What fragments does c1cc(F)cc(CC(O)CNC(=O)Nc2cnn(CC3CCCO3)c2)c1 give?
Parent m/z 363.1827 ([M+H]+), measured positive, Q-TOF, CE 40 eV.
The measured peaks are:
**30-100%** 109.045 [C7H6F+] 135.061 [C9H8F+] 152.088 [C9H11FN+] 194.093
**5-30%** 67.054 [C5H7+] 85.065 [C5H9O+] 110.035 [C4H4N3O+] 132.056 [C7H6N3+] 170.098 [C9H13FNO+] 207.113
**0-5%** 83.030 112.076 115.055 122.035 [C5H4N3O+] 166.098 168.114
